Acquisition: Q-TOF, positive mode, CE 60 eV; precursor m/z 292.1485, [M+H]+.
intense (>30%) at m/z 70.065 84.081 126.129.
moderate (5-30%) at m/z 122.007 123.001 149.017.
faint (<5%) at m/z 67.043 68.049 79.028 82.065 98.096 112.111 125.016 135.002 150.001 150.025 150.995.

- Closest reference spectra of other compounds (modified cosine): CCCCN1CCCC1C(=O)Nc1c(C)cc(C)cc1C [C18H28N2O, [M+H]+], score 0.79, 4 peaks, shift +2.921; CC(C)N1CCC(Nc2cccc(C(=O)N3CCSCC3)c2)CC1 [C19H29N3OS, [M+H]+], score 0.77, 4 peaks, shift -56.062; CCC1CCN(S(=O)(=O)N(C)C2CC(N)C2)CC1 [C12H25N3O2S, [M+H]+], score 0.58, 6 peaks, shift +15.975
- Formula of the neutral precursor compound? C15H21N3OS
- Major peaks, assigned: 149.017 C7H5N2S+, 126.129 C8H16N+, 123.001 C5H3N2S+, 84.081 C5H10N+, 70.065 C4H8N+
- Identity: N-(3-cyanothiophen-2-yl)-3-[cyclopropyl(2-methylpropyl)amino]propanamide
- SMILES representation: c1(C#N)ccsc1NC(=O)CCN(CC(C)C)C1CC1
